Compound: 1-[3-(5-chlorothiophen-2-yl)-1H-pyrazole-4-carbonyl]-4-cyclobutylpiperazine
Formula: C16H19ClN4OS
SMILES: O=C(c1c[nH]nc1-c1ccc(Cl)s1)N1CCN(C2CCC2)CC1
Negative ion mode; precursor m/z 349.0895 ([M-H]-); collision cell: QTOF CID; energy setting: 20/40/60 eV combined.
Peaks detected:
strong (>30%): 349.0883 [C16H18ClN4OS-]
medium (5-30%): 313.1127 [C16H17N4OS-] 321.0581 [C14H14ClN4OS-] 285.0801 105.9748
weak (<5%): 179.0629 116.9809
CCS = 201.2
